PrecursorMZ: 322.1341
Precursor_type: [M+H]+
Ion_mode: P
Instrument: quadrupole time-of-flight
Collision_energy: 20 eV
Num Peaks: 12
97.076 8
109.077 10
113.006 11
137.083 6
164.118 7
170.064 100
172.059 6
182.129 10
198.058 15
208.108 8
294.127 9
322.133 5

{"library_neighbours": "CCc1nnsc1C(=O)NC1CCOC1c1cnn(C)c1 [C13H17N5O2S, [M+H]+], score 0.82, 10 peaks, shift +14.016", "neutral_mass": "321.1259", "formula": "C14H19N5O2S", "fragments": "208.108 C10H14N3O2+; 182.129 C9H16N3O+; 164.118 C9H14N3+; 109.077 C6H9N2+; 97.076 C5H9N2+", "smiles": "CCc1nnsc1C(=O)NC1CCOC1c1cnn(C)c1C"}
